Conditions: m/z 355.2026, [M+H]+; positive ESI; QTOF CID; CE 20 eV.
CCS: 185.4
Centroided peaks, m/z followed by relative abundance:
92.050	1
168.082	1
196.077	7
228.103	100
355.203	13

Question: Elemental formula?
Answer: C21H26N2O3
Question: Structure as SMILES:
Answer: COc1cc(CN2CC(C3CCOC3)C2)ccc1OCc1ccncc1
